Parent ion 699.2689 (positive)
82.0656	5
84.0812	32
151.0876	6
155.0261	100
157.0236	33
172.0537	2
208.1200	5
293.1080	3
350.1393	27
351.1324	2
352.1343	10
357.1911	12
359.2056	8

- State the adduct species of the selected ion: [2M+H]+
- Identify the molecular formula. C16H20ClN5O2
- Precursor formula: C32H41Cl2N10O4+
- Which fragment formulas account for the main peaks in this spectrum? 208.1200 C9H14N5O+; 155.0261 C8H8ClO+; 84.0812 C5H10N+; 82.0656 C5H8N+
- Key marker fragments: 84.0812 = tetrahydropyridinium (piperidine type)
- Functional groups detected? amide, methoxy, secondary amine, benzene ring, piperidine, aryl chloride
- Identify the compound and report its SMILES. COc1cc(Cl)ccc1CNC(=O)c1cn(C2CCNCC2)nn1
- MS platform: Bruker timsTOF Pro 2
- Which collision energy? 40 eV
- CCS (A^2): 264.8
